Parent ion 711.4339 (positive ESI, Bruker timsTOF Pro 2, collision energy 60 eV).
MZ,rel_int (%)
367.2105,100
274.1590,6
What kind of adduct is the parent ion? [2M+Na]+
Predicted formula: C19H28N4O2
Formula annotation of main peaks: 367.2105 C19H28N4NaO2+
